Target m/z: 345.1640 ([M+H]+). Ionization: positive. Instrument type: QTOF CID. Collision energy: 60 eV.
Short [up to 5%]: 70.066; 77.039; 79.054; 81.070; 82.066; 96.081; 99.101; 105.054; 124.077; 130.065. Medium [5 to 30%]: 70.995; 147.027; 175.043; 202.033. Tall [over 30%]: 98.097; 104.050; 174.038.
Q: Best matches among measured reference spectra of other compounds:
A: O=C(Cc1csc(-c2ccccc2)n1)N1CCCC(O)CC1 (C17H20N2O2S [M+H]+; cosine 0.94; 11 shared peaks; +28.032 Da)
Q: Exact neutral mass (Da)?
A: 344.1558
Q: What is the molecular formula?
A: C19H24N2O2S
Q: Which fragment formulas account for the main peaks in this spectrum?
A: 202.033 C11H8NOS+, 174.038 C10H8NS+, 104.050 C7H6N+, 98.097 C6H12N+, 77.039 C6H5+
Q: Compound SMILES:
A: CCOC1CCN(C(=O)Cc2csc(-c3ccccc3)n2)CC1C
